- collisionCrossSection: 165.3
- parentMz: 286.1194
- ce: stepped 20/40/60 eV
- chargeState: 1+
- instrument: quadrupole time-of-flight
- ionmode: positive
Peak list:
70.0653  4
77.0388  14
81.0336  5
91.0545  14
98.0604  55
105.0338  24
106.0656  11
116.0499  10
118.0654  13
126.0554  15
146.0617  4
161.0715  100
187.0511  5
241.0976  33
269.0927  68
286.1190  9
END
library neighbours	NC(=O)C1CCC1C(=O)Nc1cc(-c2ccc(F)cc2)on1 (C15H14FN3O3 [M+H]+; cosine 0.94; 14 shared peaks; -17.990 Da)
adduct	[M+H]+
formula	C15H15N3O3
precursor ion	C15H16N3O3+
fragments	269.0927 C15H13N2O3+, 241.0976 C14H13N2O2+, 161.0715 C9H9N2O+, 126.0554 C6H8NO2+, 118.0654 C8H8N+, 116.0499 C8H6N+, 98.0604 C5H8NO+, 77.0388 C6H5+
name	N1-(5-phenyl-1,2-oxazol-3-yl)cyclobutane-1,2-dicarboxamide
smiles	NC(=O)C1CCC1C(=O)Nc1cc(-c2ccccc2)on1
